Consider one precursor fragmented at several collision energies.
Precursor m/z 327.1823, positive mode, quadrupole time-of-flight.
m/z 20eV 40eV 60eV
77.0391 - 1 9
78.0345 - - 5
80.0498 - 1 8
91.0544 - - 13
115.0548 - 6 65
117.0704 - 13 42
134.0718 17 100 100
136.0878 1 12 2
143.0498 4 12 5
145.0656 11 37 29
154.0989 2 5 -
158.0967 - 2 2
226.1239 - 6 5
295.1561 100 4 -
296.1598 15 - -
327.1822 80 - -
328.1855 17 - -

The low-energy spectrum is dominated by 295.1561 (C17H19N4O+), the high-energy spectrum by 134.0718 (C7H8N3+).
So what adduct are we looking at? [M+H]+. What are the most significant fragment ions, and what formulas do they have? 295.1561 C17H19N4O+, 145.0656 C10H9O+, 143.0498 C10H7O+, 136.0878 C7H10N3+, 134.0718 C7H8N3+, 117.0704 C9H9+, 115.0548 C9H7+, 91.0544 C7H7+. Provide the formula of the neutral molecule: C18H22N4O2. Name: N-[2-(methoxymethyl)-5H,6H,7H,8H-[1,2,4]triazolo[1,5-a]pyridin-6-yl]-2,3-dihydro-1H-indene-4-carboxamide. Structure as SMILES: C1Cc2cccc(C(=O)NC3CCc4nc(COC)nn4C3)c2C1.
